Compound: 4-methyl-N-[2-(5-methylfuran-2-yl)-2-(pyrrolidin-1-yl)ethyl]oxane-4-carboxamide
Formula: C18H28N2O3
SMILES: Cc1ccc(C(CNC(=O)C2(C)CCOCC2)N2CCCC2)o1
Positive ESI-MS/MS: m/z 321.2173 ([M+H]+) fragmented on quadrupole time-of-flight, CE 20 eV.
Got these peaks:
250.144 100
99.081 33
321.218 7
127.076 5
72.081 3
CCS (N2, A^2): 179.0
